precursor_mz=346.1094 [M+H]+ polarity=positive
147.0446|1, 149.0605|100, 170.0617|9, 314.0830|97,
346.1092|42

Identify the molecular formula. C18H16FNO5
Fragment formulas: 314.0830 C17H13FNO4+, 170.0617 C8H9FNO2+
Proposed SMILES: COC(=O)c1cc(NC(=O)Cc2ccc3c(c2)OCCO3)ccc1F
MS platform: Bruker timsTOF Pro 2
CE: 20 eV
CCS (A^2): 185.5
